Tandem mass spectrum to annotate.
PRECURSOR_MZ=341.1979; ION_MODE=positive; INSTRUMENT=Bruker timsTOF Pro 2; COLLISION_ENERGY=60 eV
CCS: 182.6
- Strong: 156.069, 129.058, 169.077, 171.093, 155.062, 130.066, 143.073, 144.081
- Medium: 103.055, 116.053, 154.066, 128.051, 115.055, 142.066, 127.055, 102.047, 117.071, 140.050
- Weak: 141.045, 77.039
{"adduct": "[M+H]+", "formula": "C19H24N4O2", "smiles": "CN(C)c1cc(C(=O)N2CCC(CC(N)=O)CC2)nc2ccccc12", "name": "2-{1-[4-(dimethylamino)quinoline-2-carbonyl]piperidin-4-yl}acetamide"}
